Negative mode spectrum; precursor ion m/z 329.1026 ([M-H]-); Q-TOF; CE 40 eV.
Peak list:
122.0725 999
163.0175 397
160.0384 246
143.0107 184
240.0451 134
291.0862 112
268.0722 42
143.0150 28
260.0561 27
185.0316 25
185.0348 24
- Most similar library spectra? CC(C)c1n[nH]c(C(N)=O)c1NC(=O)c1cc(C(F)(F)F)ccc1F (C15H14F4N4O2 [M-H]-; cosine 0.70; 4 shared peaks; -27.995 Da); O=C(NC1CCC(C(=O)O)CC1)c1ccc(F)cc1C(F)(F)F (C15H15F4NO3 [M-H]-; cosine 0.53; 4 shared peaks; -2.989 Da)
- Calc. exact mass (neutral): 330.1104
- Empirical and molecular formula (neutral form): C14H14F4N4O
- Propose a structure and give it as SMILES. c1ccc(C(F)(F)F)c(F)c1C(=O)NC(CC)c1nc(C)n[nH]1
- Title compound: 2-fluoro-N-[1-(3-methyl-1H-1,2,4-triazol-5-yl)propyl]-3-(trifluoromethyl)benzamide
